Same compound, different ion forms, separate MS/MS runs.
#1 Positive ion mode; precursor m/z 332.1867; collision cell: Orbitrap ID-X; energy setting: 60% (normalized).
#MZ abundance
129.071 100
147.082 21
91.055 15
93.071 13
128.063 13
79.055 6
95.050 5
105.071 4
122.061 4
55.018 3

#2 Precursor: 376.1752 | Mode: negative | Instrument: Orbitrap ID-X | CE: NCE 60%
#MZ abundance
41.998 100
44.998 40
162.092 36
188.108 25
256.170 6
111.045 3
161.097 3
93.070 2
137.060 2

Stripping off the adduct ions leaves 331.1794 from 332.1867 as [M+H]+, 331.1770 from 376.1752 as [M+HCOO]-.
- Molecular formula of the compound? C19H25NO4
- Exercise: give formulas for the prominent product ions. from the [M+HCOO]- precursor, 256.170 C17H22NO-, 188.108 C12H14NO-, 162.092 C10H12NO-, 44.998 CHO2-, 41.998 CNO-
- Structural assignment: CC(C)c1ccccc1C(=O)NC1CCOC2(C1)CC(C(=O)O)C2
